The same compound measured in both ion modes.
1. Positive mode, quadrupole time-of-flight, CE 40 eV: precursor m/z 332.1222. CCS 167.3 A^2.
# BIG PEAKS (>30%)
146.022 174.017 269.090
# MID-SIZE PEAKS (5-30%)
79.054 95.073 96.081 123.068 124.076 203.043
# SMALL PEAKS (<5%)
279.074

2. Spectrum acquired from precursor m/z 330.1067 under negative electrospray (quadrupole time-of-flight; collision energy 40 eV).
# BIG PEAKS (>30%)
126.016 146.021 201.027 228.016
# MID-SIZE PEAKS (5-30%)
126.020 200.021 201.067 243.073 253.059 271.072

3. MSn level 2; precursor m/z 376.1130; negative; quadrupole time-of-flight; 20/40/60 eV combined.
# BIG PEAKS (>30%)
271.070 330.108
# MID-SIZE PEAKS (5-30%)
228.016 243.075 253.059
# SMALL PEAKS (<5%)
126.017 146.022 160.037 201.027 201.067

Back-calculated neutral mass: 331.1149 from 332.1222 as [M+H]+; 331.1140 from 330.1067 as [M-H]-; 331.1148 from 376.1130 as [M+HCOO]-.
1. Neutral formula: C14H16F3N3O3
2. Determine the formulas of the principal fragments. from the [M+H]+ precursor, 269.090 C13H12F3N2O+; 174.017 C7H3F3NO+; 146.022 C6H3F3N+; 124.076 C7H10NO+; 96.081 C6H10N+
3. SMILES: NC(=O)CC1(O)CCCN(C(=O)c2cccc(C(F)(F)F)n2)C1
